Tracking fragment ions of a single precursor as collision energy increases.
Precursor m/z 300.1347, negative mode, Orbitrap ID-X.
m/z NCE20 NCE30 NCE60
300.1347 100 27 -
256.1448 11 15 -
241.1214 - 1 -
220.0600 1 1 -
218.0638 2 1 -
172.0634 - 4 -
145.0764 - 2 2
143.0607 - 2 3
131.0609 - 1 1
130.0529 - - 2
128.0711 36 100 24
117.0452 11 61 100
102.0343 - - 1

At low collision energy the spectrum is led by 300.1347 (C16H18N3O3-); at high energy, 117.0452 (C7H5N2-) takes over.
Question: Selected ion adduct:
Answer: [M-H]-
Question: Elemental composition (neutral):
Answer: C16H19N3O3
Question: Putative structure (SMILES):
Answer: CC(C(=O)N1CCC(C(=O)O)CC1)n1cnc2ccccc21
